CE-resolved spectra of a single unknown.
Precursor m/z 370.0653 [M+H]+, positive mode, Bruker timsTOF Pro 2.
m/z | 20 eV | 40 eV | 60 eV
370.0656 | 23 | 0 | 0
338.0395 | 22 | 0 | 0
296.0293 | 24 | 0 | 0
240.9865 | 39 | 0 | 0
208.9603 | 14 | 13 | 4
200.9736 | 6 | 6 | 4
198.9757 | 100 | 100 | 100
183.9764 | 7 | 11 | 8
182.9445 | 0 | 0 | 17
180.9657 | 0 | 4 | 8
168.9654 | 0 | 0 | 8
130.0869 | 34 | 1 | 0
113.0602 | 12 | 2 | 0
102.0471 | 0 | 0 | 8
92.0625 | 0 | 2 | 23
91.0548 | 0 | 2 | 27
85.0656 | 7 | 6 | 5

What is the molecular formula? C16H20BrNO4. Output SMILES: COC(=O)CC(NC(=O)C1CCOCC1)c1ccc(Br)cc1.
